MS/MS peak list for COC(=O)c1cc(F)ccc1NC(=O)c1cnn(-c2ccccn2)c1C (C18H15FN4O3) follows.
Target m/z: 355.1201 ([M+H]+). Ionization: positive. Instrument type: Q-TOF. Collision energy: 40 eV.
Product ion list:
strong (>30%): 186.067
medium (5-30%): 78.034 [C5H4N+] 145.040 164.015 [C8H3FNO2+]
weak (<5%): 119.061 131.061
CCS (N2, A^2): 184.8
